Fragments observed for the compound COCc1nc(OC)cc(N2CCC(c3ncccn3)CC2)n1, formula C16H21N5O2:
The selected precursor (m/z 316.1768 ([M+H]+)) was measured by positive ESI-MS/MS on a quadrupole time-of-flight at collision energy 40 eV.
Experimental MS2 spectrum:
82.0292 (14), 107.0611 (20, C6H7N2+), 119.0613 (18, C7H7N2+), 123.0560 (14, C6H7N2O+), 133.0769 (26, C8H9N2+), 145.0769 (25, C9H9N2+), 152.0826 (37, C7H10N3O+), 162.1033 (100, C9H12N3+), 178.0982 (21, C9H12N3O+), 256.1198 (25, C13H14N5O+), 284.1510 (41, C15H18N5O+), 316.1776 (47, C16H22N5O2+)
